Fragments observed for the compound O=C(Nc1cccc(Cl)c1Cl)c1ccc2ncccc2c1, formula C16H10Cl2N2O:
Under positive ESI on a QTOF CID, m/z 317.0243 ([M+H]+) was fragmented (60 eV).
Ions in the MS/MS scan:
mz <- c(102.0471, 128.0503, 129.0578)
rel_int <- c(16, 14, 100)
Ion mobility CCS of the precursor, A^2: 176.3
